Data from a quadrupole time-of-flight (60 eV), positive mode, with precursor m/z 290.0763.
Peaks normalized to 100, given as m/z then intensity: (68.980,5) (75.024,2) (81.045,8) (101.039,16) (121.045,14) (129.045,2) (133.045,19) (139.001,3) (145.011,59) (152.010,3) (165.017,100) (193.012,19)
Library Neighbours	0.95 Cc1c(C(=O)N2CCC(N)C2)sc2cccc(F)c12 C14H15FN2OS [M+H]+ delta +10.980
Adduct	[M+H]+
Formula	C14H12FN3OS
Fragments	193.012 C10H6FOS+; 165.017 C9H6FS+; 145.011 C9H5S+
Smiles	Cc1c(C(=O)NCc2ncc[nH]2)sc2cccc(F)c12
Name	4-fluoro-N-[(1H-imidazol-2-yl)methyl]-3-methyl-1-benzothiophene-2-carboxamide
